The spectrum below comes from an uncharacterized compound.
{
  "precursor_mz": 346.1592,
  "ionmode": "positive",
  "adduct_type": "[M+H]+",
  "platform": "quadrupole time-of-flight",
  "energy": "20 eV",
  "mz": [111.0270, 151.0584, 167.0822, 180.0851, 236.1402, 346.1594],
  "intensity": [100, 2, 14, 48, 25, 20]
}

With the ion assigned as [M+H]+, the free molecule has mass 346.1592 - 1.0073 = 345.1519.
Of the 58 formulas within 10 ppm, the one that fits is C18H23N3O2S (+2.4 ppm, RDBE 9).
Identify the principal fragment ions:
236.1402 C12H18N3O2+, loss of C6H6S
180.0851 C10H14NS+, loss of C8H10N2O2
167.0822 C8H11N2O2+, loss of C10H13NS
111.0270 C6H7S+, loss of C12H17N3O2
Fragments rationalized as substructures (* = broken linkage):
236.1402 *N1CCC(Oc2ccnc(CNC(C)=O)c2)C1
180.0851 *C1CCN(Cc2ccc(C)s2)C1
167.0822 *Oc1ccnc(CNC(C)=O)c1
111.0270 *Cc1ccc(C)s1
Final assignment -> N-{[4-({1-[(5-methylthiophen-2-yl)methyl]pyrrolidin-3-yl}oxy)pyridin-2-yl]methyl}acetamide, C18H23N3O2S, CC(=O)NCc1cc(OC2CCN(Cc3ccc(C)s3)C2)ccn1
